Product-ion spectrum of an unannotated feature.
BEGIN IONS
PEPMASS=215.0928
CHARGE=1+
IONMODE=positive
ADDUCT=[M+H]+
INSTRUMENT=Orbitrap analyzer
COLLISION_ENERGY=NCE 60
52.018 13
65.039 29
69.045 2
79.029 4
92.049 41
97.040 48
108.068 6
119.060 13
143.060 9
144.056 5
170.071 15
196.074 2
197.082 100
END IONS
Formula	C11H10N4O
Smiles	c1cnc(C(=O)Nc2ccccc2N)cn1
Name	BG45
